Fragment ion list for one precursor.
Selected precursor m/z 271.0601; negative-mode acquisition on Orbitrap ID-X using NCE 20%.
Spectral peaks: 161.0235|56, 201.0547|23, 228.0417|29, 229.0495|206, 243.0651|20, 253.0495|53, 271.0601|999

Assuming [M-H]-, what neutral mass results? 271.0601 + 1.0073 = 272.0674 Da.
18 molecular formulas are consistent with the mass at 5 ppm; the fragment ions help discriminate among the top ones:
C9H13N4O4P -0.2 ppm, 81%
C8H9FN6O4 +1.6 ppm, 81%
C6H11F3N6OS +2.4 ppm, 81%
C13H14F2O2S -3.2 ppm, 100%
C15H12O5 -4.0 ppm, 100%
Fragment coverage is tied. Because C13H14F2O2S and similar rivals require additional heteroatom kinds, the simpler C15H12O5 is chosen (-4.0 ppm; RDBE 10).
Sub-formulas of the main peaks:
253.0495 C15H9O4-, loss of water (H2O)
229.0495 C13H9O4-, loss of C2H2O
161.0235 C9H5O3-, loss of C6H6O2
Name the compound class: Organic oxygen compounds > Organooxygen compounds
Primary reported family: Fabaceae
Spectrum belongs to Protosappanin A (C15H12O5); structure given as O=C1COc2cc(O)ccc2-c2cc(O)c(O)cc2C1.
